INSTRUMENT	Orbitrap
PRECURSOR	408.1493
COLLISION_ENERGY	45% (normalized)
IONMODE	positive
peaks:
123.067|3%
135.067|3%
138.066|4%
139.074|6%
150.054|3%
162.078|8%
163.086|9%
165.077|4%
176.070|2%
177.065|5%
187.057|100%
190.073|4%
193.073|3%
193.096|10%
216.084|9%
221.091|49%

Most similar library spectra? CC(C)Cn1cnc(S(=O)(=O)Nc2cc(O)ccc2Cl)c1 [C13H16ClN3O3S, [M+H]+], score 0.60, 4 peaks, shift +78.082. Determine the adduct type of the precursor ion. [M+H]+. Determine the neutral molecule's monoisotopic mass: 407.1405. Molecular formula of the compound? C18H19F2N5O4. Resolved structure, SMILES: COc1cc(OC)c(F)c(COc2cnc(Nc3cnn(CCO)c3)nc2)c1F.
